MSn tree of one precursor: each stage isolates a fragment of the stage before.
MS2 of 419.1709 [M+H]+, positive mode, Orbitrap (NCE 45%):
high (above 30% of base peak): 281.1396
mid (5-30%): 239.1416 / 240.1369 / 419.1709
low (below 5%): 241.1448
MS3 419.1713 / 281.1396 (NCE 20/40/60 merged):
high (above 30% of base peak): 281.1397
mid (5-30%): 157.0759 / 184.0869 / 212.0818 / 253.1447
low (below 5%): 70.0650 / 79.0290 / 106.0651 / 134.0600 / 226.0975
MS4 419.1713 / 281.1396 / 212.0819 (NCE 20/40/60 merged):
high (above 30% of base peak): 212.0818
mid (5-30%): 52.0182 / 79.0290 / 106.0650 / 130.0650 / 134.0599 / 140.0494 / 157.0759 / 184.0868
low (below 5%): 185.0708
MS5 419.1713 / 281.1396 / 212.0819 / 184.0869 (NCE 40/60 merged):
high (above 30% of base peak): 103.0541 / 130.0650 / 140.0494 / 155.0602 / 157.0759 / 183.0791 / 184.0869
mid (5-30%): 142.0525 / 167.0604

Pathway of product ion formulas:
C23H23N4O4+, minus C7H6O3 gives C16H17N4O+, minus C4H7N gives C12H10N3O+, minus CO gives C11H10N3+
Question: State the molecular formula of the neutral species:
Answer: C23H22N4O4
Question: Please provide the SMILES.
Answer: O=C(COc1ccc2c(c1)OCO2)Nc1ccc(-c2ccc(N3CCCC3)nn2)cc1
